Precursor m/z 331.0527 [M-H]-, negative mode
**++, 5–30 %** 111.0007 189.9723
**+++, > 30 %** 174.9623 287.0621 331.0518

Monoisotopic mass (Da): 332.0598. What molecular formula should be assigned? C13H17ClN2O4S. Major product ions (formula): 287.0621 C12H16ClN2O2S-; 189.9723 C6H5ClNO2S-; 174.9623 C6H4ClO2S-; 111.0007 C6H4Cl-. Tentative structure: CC(C(=O)O)N1CCN(S(=O)(=O)c2ccc(Cl)cc2)CC1. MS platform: Bruker timsTOF Pro 2. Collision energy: stepped 20/40/60 eV. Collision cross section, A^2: 181.1.
